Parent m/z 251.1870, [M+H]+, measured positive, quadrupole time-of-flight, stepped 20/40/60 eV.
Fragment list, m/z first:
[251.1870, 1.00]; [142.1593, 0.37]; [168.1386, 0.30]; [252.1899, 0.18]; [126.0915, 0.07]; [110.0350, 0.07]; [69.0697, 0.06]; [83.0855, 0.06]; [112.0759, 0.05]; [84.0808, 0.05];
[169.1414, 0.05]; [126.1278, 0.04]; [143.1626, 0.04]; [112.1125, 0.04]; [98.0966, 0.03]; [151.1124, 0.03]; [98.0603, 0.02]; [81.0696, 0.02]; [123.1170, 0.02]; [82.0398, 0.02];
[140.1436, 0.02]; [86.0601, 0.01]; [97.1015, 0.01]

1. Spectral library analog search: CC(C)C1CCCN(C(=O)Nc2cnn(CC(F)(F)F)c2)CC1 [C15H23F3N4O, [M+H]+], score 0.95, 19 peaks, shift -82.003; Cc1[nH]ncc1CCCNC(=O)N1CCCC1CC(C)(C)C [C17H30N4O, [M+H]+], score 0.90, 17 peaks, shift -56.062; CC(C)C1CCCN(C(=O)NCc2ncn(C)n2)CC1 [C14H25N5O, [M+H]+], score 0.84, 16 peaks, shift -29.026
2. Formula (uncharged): C13H22N4O
3. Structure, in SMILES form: N(C(=O)N1CCCC(C(C)C)CC1)c1cn[nH]c1
